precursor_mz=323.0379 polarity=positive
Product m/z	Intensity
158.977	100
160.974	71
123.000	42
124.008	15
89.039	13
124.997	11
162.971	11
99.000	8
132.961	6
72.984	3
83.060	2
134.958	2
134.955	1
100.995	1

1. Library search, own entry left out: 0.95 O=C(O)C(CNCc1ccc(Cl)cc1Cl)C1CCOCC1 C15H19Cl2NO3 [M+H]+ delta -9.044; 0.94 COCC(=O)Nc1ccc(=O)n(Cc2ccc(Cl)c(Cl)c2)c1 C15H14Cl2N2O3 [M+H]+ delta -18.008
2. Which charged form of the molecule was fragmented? [M+H]+
3. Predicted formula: C12H16Cl2N2O2S
4. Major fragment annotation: 124.008 C7H5Cl+, 123.000 C7H4Cl+, 89.039 C7H5+
5. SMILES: CS(=O)(=O)NC1CCN(Cc2cc(Cl)ccc2Cl)C1
6. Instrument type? Bruker timsTOF Pro 2
7. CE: 60 eV
8. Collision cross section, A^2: 166.7
